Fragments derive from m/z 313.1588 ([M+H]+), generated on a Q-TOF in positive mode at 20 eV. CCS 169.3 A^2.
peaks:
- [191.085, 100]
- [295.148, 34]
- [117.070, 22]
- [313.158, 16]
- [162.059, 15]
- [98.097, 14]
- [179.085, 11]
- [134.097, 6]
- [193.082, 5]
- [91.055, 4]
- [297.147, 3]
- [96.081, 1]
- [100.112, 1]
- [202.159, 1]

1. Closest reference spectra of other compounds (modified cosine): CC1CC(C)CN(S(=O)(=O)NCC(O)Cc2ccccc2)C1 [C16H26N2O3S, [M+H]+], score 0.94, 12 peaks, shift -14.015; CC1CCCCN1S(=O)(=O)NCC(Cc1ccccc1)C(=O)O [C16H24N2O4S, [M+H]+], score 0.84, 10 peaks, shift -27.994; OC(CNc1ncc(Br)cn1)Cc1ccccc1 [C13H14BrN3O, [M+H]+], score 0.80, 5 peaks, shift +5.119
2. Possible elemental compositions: C15H24N2O3S (+2.4 ppm), C13H26F2N2S2 (+3.1 ppm), C13H21FN6S (-5.5 ppm), C11H24N2O8 (-5.6 ppm); 34 CHNOPSFCl formulas within 10 ppm
3. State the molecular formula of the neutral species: C15H24N2O3S
4. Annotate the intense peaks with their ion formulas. 295.148 C15H23N2O2S+, 162.059 C6H12NO2S+, 117.070 C9H9+
5. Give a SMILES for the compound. c1(CC(O)CNS(=O)(=O)N2CCCC(C)C2)ccccc1
6. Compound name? 1-{[(3-methylpiperidin-1-yl)sulfonyl]amino}-3-phenylpropan-2-ol
